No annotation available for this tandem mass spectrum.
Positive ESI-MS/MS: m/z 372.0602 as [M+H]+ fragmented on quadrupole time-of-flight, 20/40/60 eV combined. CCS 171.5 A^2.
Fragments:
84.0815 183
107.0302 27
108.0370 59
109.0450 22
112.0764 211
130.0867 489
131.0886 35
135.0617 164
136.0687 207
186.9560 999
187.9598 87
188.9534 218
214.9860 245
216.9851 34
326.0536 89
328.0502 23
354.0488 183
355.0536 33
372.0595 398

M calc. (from [M+H]+): 372.0602 - 1.0073 = 371.0529 Da
Allowing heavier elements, C16H19BrFNO3 fits at -0.8 ppm (RDBE 7).
Here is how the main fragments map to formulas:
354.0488 C16H18BrFNO2+, loss of water (H2O)
214.9860 C9H9BrF+, loss of C7H11NO3
186.9560 C7H5BrF+, loss of C9H15NO3
136.0687 C9H9F+, loss of C7H11BrNO3
130.0867 C6H12NO2+, loss of C10H8BrFO
112.0764 C6H10NO+, loss of C10H10BrFO2
84.0815 C5H10N+, loss of C11H10BrFO3; tetrahydropyridinium (piperidine type)
Correct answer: CC(Cc1ccc(F)c(Br)c1)C(=O)N1CCCC(C(=O)O)C1 with formula C16H19BrFNO3
